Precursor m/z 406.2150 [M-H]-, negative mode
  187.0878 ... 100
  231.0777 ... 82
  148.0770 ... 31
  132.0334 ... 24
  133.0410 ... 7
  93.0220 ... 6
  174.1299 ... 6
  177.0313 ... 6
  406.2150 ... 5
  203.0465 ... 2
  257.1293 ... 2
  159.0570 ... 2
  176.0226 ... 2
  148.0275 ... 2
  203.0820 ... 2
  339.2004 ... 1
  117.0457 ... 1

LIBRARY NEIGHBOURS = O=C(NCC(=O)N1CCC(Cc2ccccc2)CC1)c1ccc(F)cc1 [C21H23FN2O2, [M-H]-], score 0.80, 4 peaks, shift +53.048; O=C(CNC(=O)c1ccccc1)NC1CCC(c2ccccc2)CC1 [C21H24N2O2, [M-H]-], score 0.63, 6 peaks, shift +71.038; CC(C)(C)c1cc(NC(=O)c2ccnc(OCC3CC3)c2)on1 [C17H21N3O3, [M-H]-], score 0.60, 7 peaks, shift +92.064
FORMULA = C24H29N3O3
GROUPS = amide, benzene ring, pyridine, piperidine
SMILES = O=C(NCC(=O)N1CCC(Cc2ccccc2)CC1)c1ccnc(OC2CCC2)c1
INSTRUMENT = Bruker timsTOF Pro 2
COLLISION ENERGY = 40 eV
CCS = 208.7
